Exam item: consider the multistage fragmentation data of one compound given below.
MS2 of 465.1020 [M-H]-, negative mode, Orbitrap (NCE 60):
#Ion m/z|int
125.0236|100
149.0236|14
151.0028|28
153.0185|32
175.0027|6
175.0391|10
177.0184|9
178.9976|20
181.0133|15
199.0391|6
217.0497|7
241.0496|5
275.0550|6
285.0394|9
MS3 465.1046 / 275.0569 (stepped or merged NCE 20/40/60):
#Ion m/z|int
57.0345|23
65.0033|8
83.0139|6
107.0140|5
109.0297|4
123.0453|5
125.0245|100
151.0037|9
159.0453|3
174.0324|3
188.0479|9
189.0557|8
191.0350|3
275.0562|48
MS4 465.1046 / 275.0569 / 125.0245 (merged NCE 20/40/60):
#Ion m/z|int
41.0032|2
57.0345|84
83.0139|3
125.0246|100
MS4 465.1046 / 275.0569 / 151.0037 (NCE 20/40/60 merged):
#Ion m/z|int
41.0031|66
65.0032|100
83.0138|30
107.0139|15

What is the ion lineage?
C21H21O12-, minus C7H10O6 gives C14H11O6-, minus C8H6O3 gives C6H5O3-
C21H21O12-, minus C7H10O6 gives C14H11O6-, minus C7H8O2 gives C7H3O4-
Formula: C21H22O12
Which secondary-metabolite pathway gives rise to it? Shikimates and Phenylpropanoids; Flavonoids
Annotated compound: Taxifolin 7-glucoside
SMILES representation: O=C1c2c(O)cc(OC3OC(CO)C(O)C(O)C3O)cc2OC(c2ccc(O)c(O)c2)C1O
Found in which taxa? Rhododendron prunifolium, Rhododendron bakeri
